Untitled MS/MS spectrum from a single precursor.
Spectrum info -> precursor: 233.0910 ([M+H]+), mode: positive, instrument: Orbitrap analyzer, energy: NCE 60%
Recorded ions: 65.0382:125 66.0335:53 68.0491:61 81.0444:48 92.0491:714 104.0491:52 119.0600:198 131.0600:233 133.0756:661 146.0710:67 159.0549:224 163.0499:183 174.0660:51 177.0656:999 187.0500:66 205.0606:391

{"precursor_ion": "C12H13N2O3+", "fragments": "205.0606 C10H9N2O3+, 177.0656 C9H9N2O2+, 133.0756 C8H9N2+", "formula": "C12H12N2O3", "groups": "carboxylic acid; benzene ring", "smiles": "Cc1nc2cc(C(=O)O)ccc2n(CC)c1=O"}
